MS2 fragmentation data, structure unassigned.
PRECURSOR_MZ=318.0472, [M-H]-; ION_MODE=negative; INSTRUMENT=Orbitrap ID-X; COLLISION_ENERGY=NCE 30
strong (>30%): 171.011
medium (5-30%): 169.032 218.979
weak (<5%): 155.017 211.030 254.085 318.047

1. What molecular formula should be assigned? C12H17NO5S2
2. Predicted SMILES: C(O)C1(NS(=O)(=O)c2ccc(S(C)(=O)=O)cc2)CCC1
